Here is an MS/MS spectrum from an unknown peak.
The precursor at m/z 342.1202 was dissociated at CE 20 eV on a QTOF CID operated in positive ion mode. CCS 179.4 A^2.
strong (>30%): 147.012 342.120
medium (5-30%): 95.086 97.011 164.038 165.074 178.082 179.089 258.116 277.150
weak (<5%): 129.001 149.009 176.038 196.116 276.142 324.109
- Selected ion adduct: [M+H]+
- what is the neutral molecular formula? C16H23NO3S2
- Structure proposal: O=C(CC1CS(=O)(=O)C1)NCC1(c2cccs2)CCCCC1
